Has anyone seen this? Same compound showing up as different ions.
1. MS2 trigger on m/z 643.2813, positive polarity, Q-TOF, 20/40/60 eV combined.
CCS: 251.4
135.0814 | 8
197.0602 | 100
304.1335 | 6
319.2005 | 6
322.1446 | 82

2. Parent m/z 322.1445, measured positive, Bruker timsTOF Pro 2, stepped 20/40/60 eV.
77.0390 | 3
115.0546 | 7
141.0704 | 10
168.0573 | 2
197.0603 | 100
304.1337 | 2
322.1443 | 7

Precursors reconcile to 321.1370 from 643.2813 as [2M+H]+, 321.1372 from 322.1445 as [M+H]+.
1. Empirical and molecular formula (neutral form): C20H19NO3
2. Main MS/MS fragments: from the [M+H]+ precursor, 197.0603 C13H9O2+; 141.0704 C11H9+; 77.0390 C6H5+
3. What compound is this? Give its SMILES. C#CC1(O)CCN(C(=O)c2ccccc2Oc2ccccc2)CC1
4. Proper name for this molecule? 4-ethynyl-1-(2-phenoxybenzoyl)piperidin-4-ol
